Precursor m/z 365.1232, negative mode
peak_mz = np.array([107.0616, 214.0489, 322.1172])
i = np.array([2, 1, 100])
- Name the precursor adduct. [M-H]-
- Chemical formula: C17H17F3N4O2
- Can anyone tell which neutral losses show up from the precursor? CHNO (isocyanic acid) to 322.1172
- Elucidated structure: CC(NC(=O)c1cnn2c1CCC2)(C(N)=O)c1cccc(C(F)(F)F)c1
- Which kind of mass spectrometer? Bruker timsTOF Pro 2
- Collision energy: 20 eV
- Collision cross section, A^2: 185.4
